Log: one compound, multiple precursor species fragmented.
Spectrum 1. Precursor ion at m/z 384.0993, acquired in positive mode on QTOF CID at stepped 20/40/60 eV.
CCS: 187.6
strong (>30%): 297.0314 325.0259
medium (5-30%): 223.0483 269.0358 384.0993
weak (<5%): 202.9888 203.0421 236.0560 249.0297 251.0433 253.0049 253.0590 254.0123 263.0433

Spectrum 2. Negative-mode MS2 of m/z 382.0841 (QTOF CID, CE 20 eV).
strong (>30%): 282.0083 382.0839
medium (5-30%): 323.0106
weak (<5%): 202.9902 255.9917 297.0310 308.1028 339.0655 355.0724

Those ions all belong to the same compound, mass 383.0920 from 384.0993 as [M+H]+; 383.0914 from 382.0841 as [M-H]-.
- Empirical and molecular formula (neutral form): C17H16F3N3O2S
- Formula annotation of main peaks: from the [M-H]- precursor, 323.0106 C14H6F3N2O2S-; 297.0310 C13H8F3N2OS-; 282.0083 C12H5F3N2OS-
- What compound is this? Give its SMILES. CCCNC(=O)CSc1nc(-c2ccc(C)o2)cc(C(F)(F)F)c1C#N
